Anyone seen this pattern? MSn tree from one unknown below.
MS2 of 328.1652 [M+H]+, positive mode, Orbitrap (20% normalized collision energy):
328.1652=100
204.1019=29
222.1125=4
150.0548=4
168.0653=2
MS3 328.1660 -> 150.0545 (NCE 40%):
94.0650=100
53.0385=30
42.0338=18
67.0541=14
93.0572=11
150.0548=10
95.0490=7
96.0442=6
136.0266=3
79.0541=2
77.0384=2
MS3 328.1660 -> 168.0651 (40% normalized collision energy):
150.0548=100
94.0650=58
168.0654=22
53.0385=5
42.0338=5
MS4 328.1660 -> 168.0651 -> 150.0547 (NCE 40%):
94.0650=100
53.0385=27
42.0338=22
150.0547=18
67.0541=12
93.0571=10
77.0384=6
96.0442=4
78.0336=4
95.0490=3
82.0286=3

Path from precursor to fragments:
C18H22N3O3+ -(C10H14N2O)-> C8H8NO2+
Formula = C18H21N3O3
Name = 1-(cyclopropylmethyl)-N-(6-methoxypyridin-3-yl)-4,6-dimethyl-2-oxo-1,2-dihydropyridine-3-carboxamide
Smiles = n1cc(NC(=O)c2c(C)cc(C)n(CC3CC3)c2=O)ccc1OC
